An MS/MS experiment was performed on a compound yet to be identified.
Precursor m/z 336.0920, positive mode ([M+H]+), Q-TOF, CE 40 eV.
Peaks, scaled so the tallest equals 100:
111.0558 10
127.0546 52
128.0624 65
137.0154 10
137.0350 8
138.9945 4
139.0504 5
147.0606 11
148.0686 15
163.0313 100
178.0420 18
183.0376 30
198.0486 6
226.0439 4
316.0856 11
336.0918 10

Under [M+H]+, neutral M equals 336.0920 - 1.0073 = 335.0847 Da.
Mass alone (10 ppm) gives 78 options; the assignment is C16H15ClFN3O2, error +3.1 ppm, RDBE 10.
Main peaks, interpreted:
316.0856 C16H15ClN3O2+, loss of hydrogen fluoride (FH)
183.0376 C10H9ClF+, loss of C6H7N3O2
178.0420 C10H9ClN+, loss of C6H7FN2O2
163.0313 C10H8Cl+, loss of C6H8FN3O2
148.0686 C10H9F+, loss of C6H7ClN3O2
147.0606 C10H8F+, loss of C6H8ClN3O2
127.0546 C10H7+, loss of C6H9ClFN3O2
Possible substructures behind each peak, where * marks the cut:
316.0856 *C1(c2cccc(Cl)c2)CCN(C(=O)c2ccc(=O)n(C)n2)C1
183.0376 *CCC(F)(C*)c1cccc(Cl)c1
178.0420 *N1CCC(*)(c2cccc(Cl)c2)C1
Conclusion: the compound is Cn1nc(C(=O)N2CCC(F)(c3cccc(Cl)c3)C2)ccc1=O, formula C16H15ClFN3O2.
